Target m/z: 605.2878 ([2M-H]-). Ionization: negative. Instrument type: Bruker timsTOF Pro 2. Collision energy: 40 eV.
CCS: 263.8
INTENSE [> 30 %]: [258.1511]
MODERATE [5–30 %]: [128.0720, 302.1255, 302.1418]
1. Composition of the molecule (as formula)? C17H21NO4
2. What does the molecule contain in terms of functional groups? carboxylic acid; amide; benzene ring; piperidine
3. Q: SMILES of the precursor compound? O=C(C1CCOC1)N1CCC(C(=O)O)(c2ccccc2)CC1
